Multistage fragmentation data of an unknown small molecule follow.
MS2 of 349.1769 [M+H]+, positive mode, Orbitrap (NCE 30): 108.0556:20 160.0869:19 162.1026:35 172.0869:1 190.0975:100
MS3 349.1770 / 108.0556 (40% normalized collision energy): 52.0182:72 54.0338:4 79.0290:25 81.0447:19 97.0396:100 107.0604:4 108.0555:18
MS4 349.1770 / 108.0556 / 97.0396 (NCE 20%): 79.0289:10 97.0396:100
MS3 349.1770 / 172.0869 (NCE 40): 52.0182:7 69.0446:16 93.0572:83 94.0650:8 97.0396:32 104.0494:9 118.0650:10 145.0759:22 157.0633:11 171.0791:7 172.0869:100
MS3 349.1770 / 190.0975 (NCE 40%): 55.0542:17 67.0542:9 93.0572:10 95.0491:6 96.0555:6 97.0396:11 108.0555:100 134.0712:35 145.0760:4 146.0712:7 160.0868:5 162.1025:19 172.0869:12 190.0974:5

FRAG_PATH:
C19H21N6O+, minus C14H15N3O gives C5H6N3+
C19H21N6O+, minus C9H11N3O gives C10H10N3+
C19H21N6O+, minus C9H9N3 gives C10H12N3O+
Formula: C19H20N6O
Smiles: O=C(Nc1ccc(-c2cnc[nH]2)cc1)C1CCN(c2cnccn2)CC1
